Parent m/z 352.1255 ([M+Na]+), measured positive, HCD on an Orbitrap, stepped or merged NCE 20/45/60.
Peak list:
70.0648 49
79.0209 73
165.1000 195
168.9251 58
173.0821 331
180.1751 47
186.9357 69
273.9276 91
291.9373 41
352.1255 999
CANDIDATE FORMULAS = C12H28ClN3OS2 (+0.1 ppm), C11H20N7O3P (-0.7 ppm), C15H18F3N3O2 (+3.5 ppm), C9H21ClFN7O3 (-4.8 ppm); 24 CHNOPSFCl formulas within 5 ppm
FORMULA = C15H18F3N3O2
PRECURSOR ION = C15H18F3N3NaO2+
SMILES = CN(C)C(=O)C1CCCN1C(=O)Cc1cccc(C(F)(F)F)n1
